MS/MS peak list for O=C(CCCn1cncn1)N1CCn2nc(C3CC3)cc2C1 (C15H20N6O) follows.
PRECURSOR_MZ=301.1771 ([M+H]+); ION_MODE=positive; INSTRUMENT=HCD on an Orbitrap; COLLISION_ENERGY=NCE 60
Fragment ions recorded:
mz,intensity,formula
56.049,45,C3H6N+
69.033,30,C4H5O+
79.054,37,
81.045,55,C4H5N2+
106.065,45,C7H8N+
109.076,34,C6H9N2+
110.060,62,C6H8NO+
121.076,30,C7H9N2+
135.092,46,C8H11N2+
147.091,42,C9H11N2+
190.097,100,C10H12N3O+
232.144,82,C13H18N3O+
